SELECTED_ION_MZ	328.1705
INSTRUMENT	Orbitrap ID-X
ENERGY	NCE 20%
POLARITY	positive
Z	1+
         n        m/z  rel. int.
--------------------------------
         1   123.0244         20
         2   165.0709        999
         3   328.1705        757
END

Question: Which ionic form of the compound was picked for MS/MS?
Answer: [M+H]+
Question: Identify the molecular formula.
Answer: C20H22FNO2
Question: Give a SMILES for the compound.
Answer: O=C(CCCN1CCOC(c2ccccc2)C1)c1ccc(F)cc1
Question: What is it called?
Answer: 1-(4-fluorophenyl)-4-(2-phenylmorpholin-4-yl)butan-1-one
